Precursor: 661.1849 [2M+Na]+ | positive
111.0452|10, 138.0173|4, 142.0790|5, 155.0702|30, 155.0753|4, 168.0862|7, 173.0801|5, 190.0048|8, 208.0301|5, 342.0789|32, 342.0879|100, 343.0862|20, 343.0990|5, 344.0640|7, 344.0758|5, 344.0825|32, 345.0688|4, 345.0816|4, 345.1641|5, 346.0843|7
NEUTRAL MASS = 319.0975
FORMULA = C17H18ClNO3
FRAGMENTS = 155.0753 C11H9N+; 142.0790 C11H10+; 111.0452 C6H7O2+
SMILES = Cc1occc1C(=O)NC1(c2ccc(Cl)cc2)CCOCC1
INSTRUMENT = Bruker timsTOF Pro 2
COLLISION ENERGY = 60 eV
CCS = 240.9
